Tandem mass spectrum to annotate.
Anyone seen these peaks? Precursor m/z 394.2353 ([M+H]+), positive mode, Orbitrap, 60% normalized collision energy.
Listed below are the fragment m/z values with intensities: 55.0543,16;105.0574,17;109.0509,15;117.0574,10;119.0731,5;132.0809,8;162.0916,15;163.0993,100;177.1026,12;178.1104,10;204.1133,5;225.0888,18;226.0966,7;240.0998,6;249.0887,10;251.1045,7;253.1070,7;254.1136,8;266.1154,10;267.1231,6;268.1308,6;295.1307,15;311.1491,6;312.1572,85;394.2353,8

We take [M+H]+, so the intact neutral weighs 394.2353 - 1.0073 = 393.2280 Da.
Entry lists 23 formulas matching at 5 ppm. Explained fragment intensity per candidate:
C23H30F3NO +0.2 ppm, 88%
C21H27N7O +0.8 ppm, 98%
C13H28F5N7O +1.2 ppm, 61%
C18H28FN7O2 -2.1 ppm, 53%
C20H31N3O5 +4.2 ppm, 60%
m/z 177.1026 fits C21H27N7O (as C10H13N2O+) and rules out C23H30F3NO.
Scoring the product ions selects C21H27N7O (mass error +0.8 ppm, RDBE 12).
Explained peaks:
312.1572 C15H18N7O+, loss of C6H10
225.0888 C11H9N6+, loss of C10H19NO
163.0993 C10H13NO+, loss of C11H15N6
105.0574 C7H7N+, loss of C14H21N6O
55.0543 C4H7+, loss of C17H21N7O
Substructures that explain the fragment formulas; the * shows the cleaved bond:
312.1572 *Nc1nc(Nc2ccc(N3CCOCC3)cc2)nc2nc[nH]c12
225.0888 *Nc1nc(Nc2ccc(*)cc2)nc2nc[nH]c12
163.0993 *c1ccc(N2CCOCC2)cc1
The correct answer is Reversine, C21H27N7O, SMILES c1nc2nc(Nc3ccc(N4CCOCC4)cc3)nc(NC3CCCCC3)c2[nH]1.
